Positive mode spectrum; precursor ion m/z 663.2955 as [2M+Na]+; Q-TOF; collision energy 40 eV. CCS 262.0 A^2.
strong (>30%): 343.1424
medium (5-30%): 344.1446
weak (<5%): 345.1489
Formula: C20H20N2O2
Fragments: 343.1424 C20H20N2NaO2+
